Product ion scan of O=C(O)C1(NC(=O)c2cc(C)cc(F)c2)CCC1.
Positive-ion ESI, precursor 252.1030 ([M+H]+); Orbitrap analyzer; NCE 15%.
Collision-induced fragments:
206.0975 (100)  137.0396 (97)  70.0649 (36)  252.1028 (15)  234.0925 (14)
